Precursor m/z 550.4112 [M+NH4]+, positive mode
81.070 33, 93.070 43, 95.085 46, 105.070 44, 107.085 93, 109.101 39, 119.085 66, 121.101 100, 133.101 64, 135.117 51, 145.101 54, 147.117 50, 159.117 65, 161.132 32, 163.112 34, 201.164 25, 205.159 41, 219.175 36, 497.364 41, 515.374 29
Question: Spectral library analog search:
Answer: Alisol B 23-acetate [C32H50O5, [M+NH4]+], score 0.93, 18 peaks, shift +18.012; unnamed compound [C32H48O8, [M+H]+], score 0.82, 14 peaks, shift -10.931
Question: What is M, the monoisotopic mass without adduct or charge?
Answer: 532.3764
Question: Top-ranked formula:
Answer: C32H52O6
Question: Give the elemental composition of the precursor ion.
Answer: C32H56NO6+
Question: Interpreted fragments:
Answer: 159.117 C12H15+, 133.101 C10H13+, 121.101 C9H13+, 119.085 C9H11+, 107.085 C8H11+
Question: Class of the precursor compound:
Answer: Triterpenoids
Question: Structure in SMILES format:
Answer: CC(=O)OC(C(O)CC(C)C1=C2CC(O)C3C4(C)CCC(=O)C(C)(C)C4CCC3(C)C2(C)CC1)C(C)(C)O
Question: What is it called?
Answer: alisol A 24-acetate
Question: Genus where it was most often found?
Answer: Alisma
Question: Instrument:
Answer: Orbitrap ID-X
Question: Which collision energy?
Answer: merged NCE 15/20/60
